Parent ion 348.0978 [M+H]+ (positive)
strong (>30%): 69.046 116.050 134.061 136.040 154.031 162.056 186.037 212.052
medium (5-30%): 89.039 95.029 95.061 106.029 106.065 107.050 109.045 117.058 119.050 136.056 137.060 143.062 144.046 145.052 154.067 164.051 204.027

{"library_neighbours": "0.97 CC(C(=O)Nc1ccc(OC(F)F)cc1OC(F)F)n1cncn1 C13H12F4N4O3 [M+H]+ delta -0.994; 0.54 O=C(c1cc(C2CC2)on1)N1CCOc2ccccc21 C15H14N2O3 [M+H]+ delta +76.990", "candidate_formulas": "C9H17ClF3N7S (-0.4 ppm), C14H13F4N3O3 (+3.5 ppm), C11H18Cl2F3N5 (+4.0 ppm), C8H14F4N7O2P (+6.5 ppm), C15H9N9O2 (+7.5 ppm); 90 CHNOPSFCl formulas within 10 ppm", "formula": "C14H13F4N3O3", "smiles": "c1(NC(=O)C(C)n2ccnc2)ccc(OC(F)F)cc1OC(F)F", "name": "N-[2,4-bis(difluoromethoxy)phenyl]-2-(1H-imidazol-1-yl)propanamide", "instrument": "Bruker timsTOF Pro 2", "collision_energy": "60 eV", "ccs": "177.5"}
